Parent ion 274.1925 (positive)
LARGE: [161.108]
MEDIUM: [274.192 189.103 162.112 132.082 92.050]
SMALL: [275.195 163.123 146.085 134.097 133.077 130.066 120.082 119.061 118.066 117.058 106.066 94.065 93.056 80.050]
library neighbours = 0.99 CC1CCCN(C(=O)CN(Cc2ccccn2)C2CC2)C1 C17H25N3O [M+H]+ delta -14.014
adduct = [M+H]+
neutral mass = 273.1841
formula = C16H23N3O
fragments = 189.103 C11H13N2O+, 161.108 C10H13N2+, 132.082 C9H10N+, 119.061 C7H7N2+, 92.050 C6H6N+
neutral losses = C5H11N (piperidine) to 189.103
smiles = O=C(CN(Cc1ccccn1)C1CC1)N1CCCCC1
instrument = Bruker timsTOF Pro 2
collision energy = 20/40/60 eV combined
